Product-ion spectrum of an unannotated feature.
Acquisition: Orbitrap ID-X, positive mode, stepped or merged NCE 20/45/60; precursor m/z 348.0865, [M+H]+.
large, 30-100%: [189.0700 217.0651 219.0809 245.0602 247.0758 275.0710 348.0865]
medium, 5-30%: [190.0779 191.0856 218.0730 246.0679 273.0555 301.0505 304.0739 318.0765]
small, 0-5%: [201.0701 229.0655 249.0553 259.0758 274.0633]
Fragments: 247.0758 C17H11O2+; 245.0602 C17H9O2+; 217.0651 C16H9O+
Formula: C20H13NO5
Rdbe: 15
Groups: lactam, benzene ring
Smiles: O=C1NCc2c1cc1ccc3c(c1c2-c1ccc2c(c1)OCO2)OCO3
Name: Helioxanthin derivative 5-4-2
